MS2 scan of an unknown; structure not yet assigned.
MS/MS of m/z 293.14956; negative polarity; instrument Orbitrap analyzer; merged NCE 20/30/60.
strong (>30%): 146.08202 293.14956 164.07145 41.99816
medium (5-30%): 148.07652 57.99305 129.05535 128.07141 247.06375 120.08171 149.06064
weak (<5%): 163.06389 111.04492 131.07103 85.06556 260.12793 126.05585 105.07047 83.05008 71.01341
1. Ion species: [M-H]-
2. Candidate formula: C15H22N2O4
3. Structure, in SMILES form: Cc1cc(C)cc(C(=O)NOCCCCCC(=O)NO)c1
